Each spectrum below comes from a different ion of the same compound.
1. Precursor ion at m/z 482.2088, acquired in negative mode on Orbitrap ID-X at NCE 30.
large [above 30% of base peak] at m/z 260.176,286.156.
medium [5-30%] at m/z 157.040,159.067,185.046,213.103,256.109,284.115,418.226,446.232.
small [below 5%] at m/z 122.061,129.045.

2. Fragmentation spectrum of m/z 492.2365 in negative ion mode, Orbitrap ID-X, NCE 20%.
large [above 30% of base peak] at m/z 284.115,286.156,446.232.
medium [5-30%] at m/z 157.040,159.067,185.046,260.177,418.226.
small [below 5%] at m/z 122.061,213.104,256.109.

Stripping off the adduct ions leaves 447.2394 from 482.2088 as [M+Cl]-, 447.2383 from 492.2365 as [M+HCOO]-.
Neutral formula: C24H29N7O2
What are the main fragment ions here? from the [M+HCOO]- precursor, 446.232 C24H28N7O2-, 286.156 C16H20N3O2-, 284.115 C14H14N5O2-, 260.177 C15H22N3O-, 185.046 C9H5N4O-
Structural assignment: CCCC(NC(=O)Cc1ccc(-n2cnnn2)cc1)C(=O)Nc1cccc(N2CCCC2)c1
